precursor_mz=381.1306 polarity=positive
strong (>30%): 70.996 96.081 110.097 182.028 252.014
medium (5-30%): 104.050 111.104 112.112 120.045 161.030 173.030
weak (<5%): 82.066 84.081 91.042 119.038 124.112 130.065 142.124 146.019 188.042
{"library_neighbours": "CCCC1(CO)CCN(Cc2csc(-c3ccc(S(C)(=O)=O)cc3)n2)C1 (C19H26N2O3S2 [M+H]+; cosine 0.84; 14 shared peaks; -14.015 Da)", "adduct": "[M+H]+", "neutral_mass": "380.1228", "candidate_formulas": "C18H24N2O3S2 (+1.3 ppm), C13H26ClFO9 (-4.2 ppm), C16H21N4O5P (-4.3 ppm), C13H22ClFN6O2S (+9.4 ppm), C13H14F2N10O2 (-9.5 ppm); 140 CHNOPSFCl formulas within 10 ppm", "formula": "C18H24N2O3S2", "fragments": "252.014 C11H10NO2S2+; 161.030 C9H7NS+; 142.124 C8H16NO+; 112.112 C7H14N+; 111.104 C7H13N+; 110.097 C7H12N+; 96.081 C6H10N+; 82.066 C5H8N+", "smiles": "CC(C)(O)C1CCCN1Cc1csc(-c2ccc(S(C)(=O)=O)cc2)n1", "instrument": "Bruker timsTOF Pro 2", "collision_energy": "60 eV", "ccs": "197.1"}
